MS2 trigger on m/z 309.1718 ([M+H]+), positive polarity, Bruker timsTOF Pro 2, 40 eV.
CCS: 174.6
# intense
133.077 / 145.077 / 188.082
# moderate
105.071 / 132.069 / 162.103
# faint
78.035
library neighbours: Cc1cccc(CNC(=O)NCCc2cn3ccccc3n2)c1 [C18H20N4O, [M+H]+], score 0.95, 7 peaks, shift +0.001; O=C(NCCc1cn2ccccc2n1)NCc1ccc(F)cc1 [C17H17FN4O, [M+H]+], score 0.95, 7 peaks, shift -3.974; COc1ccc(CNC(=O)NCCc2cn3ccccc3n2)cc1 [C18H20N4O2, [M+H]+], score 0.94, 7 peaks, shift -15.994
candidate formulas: C18H20N4O (+2.6 ppm), C18H28S2 (+4.2 ppm), C13H20F4N4 (+6.9 ppm), C16H30Cl2O (-9.2 ppm); 24 CHNOPSFCl formulas within 10 ppm
formula: C18H20N4O
smiles: CC(NC(=O)NCCc1cn2ccccc2n1)c1ccccc1
